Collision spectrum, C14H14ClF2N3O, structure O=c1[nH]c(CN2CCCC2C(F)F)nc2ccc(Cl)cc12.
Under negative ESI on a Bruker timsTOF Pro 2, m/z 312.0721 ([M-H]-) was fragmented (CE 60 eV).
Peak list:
119.062 8 C7H7N2-
149.999 7 C7H3ClN2-
156.033 12
191.002 28 C9H4ClN2O-
192.009 100 C9H5ClN2O-
193.017 16 C9H6ClN2O-
203.998 7 C9H3ClN3O-
218.013 19 C10H5ClN3O-
CCS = 167.5
